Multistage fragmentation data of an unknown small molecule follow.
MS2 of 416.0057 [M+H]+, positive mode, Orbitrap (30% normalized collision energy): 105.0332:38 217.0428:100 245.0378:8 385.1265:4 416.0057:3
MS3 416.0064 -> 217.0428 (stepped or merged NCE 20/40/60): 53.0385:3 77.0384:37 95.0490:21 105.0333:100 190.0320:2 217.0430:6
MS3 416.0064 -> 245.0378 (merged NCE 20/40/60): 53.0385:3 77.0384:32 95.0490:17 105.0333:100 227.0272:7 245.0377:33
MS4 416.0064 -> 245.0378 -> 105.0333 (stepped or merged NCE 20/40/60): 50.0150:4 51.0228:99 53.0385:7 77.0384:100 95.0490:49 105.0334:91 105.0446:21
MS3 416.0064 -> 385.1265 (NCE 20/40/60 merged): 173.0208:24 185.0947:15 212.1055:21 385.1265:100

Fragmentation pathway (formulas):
C18H15BrN3O2S+ -(C7H6BrNO)-> C11H9N2OS+
C18H15BrN3O2S+ -(C6H6BrN)-> C12H9N2O2S+ -(C5H4N2OS)-> C7H5O+
Formula: C18H14BrN3O2S
Smiles: s1cc(CC(=O)Nc2cccc(Br)c2)nc1NC(=O)c1ccccc1
